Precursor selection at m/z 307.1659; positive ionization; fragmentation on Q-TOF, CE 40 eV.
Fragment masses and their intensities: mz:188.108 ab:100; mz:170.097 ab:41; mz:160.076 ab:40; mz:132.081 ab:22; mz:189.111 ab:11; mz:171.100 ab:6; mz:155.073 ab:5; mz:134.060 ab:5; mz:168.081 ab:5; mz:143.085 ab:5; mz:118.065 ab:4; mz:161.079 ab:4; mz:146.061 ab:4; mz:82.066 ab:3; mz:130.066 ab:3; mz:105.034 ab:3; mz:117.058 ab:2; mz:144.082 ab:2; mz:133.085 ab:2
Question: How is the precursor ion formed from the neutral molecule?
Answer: [M+H]+
Question: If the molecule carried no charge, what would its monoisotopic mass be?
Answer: 306.1580
Question: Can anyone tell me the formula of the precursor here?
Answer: C16H23N2O4+
Question: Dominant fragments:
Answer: 188.108 C12H14NO+, 170.097 C12H12N+, 160.076 C10H10NO+
Question: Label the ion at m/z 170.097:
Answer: C12H12N+
Question: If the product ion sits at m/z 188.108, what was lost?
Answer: C4H9NO3
Question: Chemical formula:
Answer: C16H22N2O4
Question: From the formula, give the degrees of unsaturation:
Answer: 7
Question: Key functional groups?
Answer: carboxylic acid; amide; alcohol; aniline nitrogen; benzene ring; piperidine
Question: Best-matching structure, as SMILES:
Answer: CC(O)(CNC(=O)c1ccccc1N1CCCCC1)C(=O)O
